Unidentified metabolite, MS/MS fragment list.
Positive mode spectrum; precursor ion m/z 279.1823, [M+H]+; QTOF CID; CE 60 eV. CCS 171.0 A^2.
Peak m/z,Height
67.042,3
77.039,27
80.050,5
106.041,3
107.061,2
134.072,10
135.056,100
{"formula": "C14H22N4O2", "groups": "amide; alcohol; tertiary amine; piperazine; pyrazole", "smiles": "CC(O)CN1CCN(C(=O)c2n[nH]c3c2CCC3)CC1"}
